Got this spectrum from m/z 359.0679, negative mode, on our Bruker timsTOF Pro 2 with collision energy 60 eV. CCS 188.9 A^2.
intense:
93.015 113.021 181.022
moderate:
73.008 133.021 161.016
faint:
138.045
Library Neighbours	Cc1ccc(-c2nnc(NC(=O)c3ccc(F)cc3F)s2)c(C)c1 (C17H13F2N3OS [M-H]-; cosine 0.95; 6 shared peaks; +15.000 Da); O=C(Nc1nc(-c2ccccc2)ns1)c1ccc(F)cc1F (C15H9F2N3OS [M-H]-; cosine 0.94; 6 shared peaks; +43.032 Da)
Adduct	[M-H]-
Candidate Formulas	C18H14F2N2O2S (+2.1 ppm), C15H13ClF4N4 (-3.6 ppm), C16H18ClFO6 (-6.7 ppm), C17H22Cl2O2S (+9.5 ppm); 140 CHNOPSFCl formulas within 10 ppm
Formula	C18H14F2N2O2S
Smiles	COc1ccc(-c2nc(NC(=O)c3ccc(F)cc3F)sc2C)cc1
Name	2,4-difluoro-N-[4-(4-methoxyphenyl)-5-methyl-1,3-thiazol-2-yl]benzamide
